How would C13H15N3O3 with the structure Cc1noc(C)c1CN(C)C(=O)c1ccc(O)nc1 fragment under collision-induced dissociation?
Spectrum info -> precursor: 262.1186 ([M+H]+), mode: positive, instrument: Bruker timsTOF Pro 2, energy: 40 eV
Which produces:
{"mz_values": [177.0671, 153.0667, 135.0561, 122.0247, 110.0609, 107.0613, 94.0298, 82.0664],
 "intensity_values": [5, 25, 54, 100, 14, 7, 24, 16],
 "label": ["", "C7H9N2O2+", "C7H7N2O+", "C6H4NO2+", "C6H8NO+", "C6H7N2+", "C5H4NO+", "C5H8N+"]}
